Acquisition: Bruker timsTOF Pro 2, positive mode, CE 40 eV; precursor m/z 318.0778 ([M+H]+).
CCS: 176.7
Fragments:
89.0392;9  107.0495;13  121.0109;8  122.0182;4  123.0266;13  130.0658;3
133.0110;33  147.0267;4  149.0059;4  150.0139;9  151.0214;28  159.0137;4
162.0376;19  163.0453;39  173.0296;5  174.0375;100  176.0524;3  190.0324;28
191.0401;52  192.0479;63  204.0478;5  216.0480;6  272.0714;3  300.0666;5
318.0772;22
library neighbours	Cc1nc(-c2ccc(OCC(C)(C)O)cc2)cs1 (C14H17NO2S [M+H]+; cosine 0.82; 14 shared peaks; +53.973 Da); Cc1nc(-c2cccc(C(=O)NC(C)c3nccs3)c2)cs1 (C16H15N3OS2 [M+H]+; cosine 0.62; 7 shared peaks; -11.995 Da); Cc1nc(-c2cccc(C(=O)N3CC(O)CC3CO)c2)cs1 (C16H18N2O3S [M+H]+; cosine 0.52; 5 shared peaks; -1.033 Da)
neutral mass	317.0697
formula	C14H14F3NO2S
fragments	192.0479 C10H10NOS+; 191.0401 C10H9NOS+; 190.0324 C10H8NOS+; 174.0375 C10H8NS+; 163.0453 C9H9NS+
smiles	Cc1nc(-c2ccc(OCC(O)CC(F)(F)F)cc2)cs1
